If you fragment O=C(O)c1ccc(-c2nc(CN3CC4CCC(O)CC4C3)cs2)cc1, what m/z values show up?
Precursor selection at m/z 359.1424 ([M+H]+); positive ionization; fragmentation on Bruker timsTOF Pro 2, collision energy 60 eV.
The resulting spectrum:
70.9953 [36], 94.0660 [12] C6H8N+, 95.0859 [15] C7H11+, 122.0975 [12] C8H12N+, 148.0399 [100], 154.1241 [24] C9H16NO+, 206.0269 [7] C10H8NO2S+, 218.0272 [71] C11H8NO2S+
